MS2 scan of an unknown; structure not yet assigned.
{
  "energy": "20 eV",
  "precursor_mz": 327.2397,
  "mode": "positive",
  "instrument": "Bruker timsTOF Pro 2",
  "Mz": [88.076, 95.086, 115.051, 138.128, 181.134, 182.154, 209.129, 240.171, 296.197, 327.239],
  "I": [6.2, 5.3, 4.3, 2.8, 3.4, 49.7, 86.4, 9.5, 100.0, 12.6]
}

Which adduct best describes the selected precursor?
[M+H]+
PRECURSOR_FORMULA:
C16H31N4O3+
Can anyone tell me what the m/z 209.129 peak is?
C11H17N2O2+
Identify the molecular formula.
C16H30N4O3
Rings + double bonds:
4
SMILES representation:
CNC(=O)NC(=O)C(C)NCC1(N2CCOCC2)CCCCC1
